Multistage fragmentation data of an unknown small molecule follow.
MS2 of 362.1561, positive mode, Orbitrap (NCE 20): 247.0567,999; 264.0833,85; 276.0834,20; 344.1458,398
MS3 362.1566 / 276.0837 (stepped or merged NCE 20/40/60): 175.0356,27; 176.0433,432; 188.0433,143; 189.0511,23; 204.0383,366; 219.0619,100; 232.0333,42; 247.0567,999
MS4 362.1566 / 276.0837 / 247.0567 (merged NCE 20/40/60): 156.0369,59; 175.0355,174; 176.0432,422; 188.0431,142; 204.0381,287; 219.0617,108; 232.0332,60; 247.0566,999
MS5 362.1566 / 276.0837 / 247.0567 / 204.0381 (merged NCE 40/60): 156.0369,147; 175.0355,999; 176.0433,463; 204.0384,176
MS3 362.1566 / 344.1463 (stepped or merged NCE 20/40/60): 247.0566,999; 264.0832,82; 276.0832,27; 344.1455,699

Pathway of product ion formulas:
C20H22F2NO3+, minus C5H10O gives C15H12F2NO2+, minus CH3N gives C14H9F2O2+, minus C2H3O gives C12H6F2O+
C20H22F2NO3+, minus H2O gives C20H20F2NO2+
Question: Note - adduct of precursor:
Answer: [M+H]+
Question: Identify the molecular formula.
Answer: C20H21F2NO3
Question: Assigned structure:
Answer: COc1ccc(-c2ccc(C(=O)NCCC3(O)CCC3)c(F)c2)c(F)c1
Question: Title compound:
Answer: 2',3-difluoro-N-[2-(1-hydroxycyclobutyl)ethyl]-4'-methoxy-[1,1'-biphenyl]-4-carboxamide
